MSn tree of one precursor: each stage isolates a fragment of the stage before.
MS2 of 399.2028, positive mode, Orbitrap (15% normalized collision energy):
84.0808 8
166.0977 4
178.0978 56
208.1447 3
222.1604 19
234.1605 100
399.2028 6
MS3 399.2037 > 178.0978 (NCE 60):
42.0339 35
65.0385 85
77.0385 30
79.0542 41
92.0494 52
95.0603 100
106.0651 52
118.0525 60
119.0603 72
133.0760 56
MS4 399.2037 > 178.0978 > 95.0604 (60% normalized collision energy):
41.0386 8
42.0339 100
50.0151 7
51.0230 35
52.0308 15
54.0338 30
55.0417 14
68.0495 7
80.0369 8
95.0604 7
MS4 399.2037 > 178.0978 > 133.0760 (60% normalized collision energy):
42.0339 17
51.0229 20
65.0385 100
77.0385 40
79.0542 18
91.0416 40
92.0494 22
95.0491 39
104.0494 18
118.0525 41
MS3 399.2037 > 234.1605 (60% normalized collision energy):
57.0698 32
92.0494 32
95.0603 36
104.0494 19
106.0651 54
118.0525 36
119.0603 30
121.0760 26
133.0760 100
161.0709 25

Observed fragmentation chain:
C21H27N4O4+ -(C12H15NO3)-> C9H12N3O+ -(C4H5NO)-> C5H7N2+
C21H27N4O4+ -(C12H15NO3)-> C9H12N3O+ -(CH3NO)-> C8H9N2+
C21H27N4O4+ -(C8H7NO3)-> C13H20N3O+
Adduct: [M+H]+
Formula: C21H26N4O4
Smiles: Cn1cc(C2C(CNC(=O)c3cccc(C(=O)O)c3)CC(=O)N2C(C)(C)C)cn1
